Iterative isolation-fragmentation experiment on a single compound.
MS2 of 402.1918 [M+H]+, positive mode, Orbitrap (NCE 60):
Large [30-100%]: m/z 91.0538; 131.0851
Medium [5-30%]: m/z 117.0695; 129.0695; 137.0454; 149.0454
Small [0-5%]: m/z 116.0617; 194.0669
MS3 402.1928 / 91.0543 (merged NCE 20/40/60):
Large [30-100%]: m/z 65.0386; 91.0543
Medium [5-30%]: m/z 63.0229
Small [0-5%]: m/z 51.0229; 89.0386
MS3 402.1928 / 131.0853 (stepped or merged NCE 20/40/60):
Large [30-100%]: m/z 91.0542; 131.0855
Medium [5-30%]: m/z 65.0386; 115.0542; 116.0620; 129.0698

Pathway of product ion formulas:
C23H24N5O2+, minus C16H17N5O2 gives C7H7+
C23H24N5O2+, minus C13H13N5O2 gives C10H11+
1. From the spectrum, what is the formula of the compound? C23H23N5O2
2. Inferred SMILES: O=C(Cn1ncc2c(=O)[nH]cnc21)NC(CCCc1ccccc1)c1ccccc1
